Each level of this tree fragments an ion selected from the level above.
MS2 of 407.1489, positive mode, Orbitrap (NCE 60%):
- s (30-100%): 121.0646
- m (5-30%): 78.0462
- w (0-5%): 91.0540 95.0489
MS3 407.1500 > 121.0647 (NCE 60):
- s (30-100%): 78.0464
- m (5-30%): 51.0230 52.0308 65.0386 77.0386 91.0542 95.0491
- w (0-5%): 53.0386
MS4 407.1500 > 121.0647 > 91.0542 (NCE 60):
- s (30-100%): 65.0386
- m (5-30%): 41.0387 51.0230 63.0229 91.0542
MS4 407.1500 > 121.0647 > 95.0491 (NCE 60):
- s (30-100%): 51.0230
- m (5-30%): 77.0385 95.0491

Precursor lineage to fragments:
C24H23O6+ -(C16H14O5)-> C8H9O+ -(CH2O)-> C7H7+
C24H23O6+ -(C16H14O5)-> C8H9O+ -(C2H2)-> C6H7O+
1. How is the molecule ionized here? [M+H]+
2. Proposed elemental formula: C24H22O6
3. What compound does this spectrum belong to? Palomid 529
4. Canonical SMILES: COc1ccc(COc2cc3oc(=O)c4cc(C(C)O)ccc4c3cc2OC)cc1
